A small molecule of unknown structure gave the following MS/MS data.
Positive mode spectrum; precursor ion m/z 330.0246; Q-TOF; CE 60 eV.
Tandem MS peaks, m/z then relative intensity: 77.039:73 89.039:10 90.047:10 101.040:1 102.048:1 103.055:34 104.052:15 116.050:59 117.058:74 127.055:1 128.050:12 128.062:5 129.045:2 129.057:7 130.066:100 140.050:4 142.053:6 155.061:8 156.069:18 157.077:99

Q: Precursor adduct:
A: [M+H]+
Q: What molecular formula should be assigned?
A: C15H12BrN3O
Q: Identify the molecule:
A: 5-bromo-1-[(1-phenyl-1H-pyrazol-3-yl)methyl]-1,2-dihydropyridin-2-one
Q: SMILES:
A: O=c1ccc(Br)cn1Cc1ccn(-c2ccccc2)n1
